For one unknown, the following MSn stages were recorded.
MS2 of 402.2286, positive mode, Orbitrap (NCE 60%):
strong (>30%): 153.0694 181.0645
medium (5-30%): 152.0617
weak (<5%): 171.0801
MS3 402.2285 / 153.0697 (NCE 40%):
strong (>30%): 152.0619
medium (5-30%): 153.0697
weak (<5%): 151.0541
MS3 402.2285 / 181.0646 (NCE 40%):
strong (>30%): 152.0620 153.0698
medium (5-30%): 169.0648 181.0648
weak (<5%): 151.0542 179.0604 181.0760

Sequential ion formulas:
C24H28N5O+, minus C12H19N5O gives C12H9+
C24H28N5O+, minus C11H19N5 gives C13H9O+
Q: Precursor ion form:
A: [M+H]+
Q: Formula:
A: C24H27N5O
Q: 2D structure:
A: c1(-c2ccc(C(=O)N3CCN(c4nc(C)cc(NCC)n4)CC3)cc2)ccccc1
